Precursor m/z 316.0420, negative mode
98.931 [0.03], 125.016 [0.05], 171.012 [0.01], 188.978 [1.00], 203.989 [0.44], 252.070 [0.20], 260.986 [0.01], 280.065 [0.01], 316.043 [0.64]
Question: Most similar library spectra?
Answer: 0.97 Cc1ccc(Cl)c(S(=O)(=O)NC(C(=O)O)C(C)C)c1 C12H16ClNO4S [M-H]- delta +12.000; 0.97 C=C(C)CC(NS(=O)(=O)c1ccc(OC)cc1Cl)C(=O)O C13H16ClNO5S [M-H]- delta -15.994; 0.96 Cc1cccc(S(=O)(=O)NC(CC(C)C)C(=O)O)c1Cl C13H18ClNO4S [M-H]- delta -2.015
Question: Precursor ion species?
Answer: [M-H]-
Question: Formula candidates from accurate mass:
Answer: C13H16ClNO4S (+1.3 ppm), C16H9F2NO4 (-2.2 ppm), C15H7N7S (+2.9 ppm), C17H5F2N5 (-6.4 ppm), C16H12FNO3S (-9.2 ppm); 74 CHNOPSFCl formulas within 10 ppm
Question: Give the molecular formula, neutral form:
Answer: C13H16ClNO4S
Question: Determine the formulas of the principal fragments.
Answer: 252.070 C12H14NO3S-, 203.989 C7H7ClNO2S-, 188.978 C7H6ClO2S-, 125.016 C7H6Cl-
Question: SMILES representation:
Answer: c1cc(S(=O)(=O)NC(CC(=C)C)C(=O)O)c(Cl)cc1C
Question: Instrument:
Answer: Bruker timsTOF Pro 2
Question: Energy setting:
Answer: 20 eV
Question: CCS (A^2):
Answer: 169.2
